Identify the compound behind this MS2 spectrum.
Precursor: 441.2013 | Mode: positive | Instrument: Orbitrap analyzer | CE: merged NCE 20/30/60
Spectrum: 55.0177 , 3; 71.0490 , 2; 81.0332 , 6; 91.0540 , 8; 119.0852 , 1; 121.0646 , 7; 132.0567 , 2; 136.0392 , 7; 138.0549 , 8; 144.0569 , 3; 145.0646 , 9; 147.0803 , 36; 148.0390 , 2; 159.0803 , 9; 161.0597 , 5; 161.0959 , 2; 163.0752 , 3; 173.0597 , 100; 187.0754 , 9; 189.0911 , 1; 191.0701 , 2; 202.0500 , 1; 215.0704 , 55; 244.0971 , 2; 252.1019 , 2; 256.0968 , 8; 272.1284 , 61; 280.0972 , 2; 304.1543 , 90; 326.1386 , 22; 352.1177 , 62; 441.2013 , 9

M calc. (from [M+H]+): 441.2013 - 1.0073 = 440.1940 Da
84 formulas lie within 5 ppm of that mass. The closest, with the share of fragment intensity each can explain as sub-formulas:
C18H29N6O5P +0.7 ppm, 99%
C16H31F2N6O2PS +1.2 ppm, 100%
C24H28N2O6 -1.6 ppm, 100%
Rather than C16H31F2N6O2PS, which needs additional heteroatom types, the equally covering C24H28N2O6 is selected (-1.6 ppm, RDBE 12).
Product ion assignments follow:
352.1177 C20H18NO5+, loss of C4H11NO
326.1386 C19H20NO4+, loss of C5H9NO2
304.1543 C17H22NO4+, loss of C7H7NO2
272.1284 C16H18NO3+, loss of C8H11NO3
215.0704 C13H11O3+, loss of C11H18N2O3
187.0754 C12H11O2+, loss of C12H18N2O4
173.0597 C11H9O2+, loss of C13H20N2O4
159.0803 C11H11O+, loss of C13H18N2O5
147.0803 C10H11O+, loss of C14H18N2O5
Substructure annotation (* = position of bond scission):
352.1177 *C(=O)C1CCC(=O)N(c2ccc3c(c2)OCO3)C1c1ccc(OC)cc1
326.1386 *C1CCC(=O)N(c2ccc3c(c2)OCO3)C1c1ccc(OC)cc1
304.1543 *C(=O)CCC(C(=O)NCCCOC)C(*)c1ccc(OC)cc1
Annotated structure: 1-(2H-1,3-BENZODIOXOL-5-YL)-2-(4-METHOXYPHENYL)-N-(3-METHOXYPROPYL)-6-OXOPIPERIDINE-3-CARBOXAMIDE (C24H28N2O6), COCCCNC(=O)C1CCC(=O)N(c2ccc3c(c2)OCO3)C1c1ccc(OC)cc1
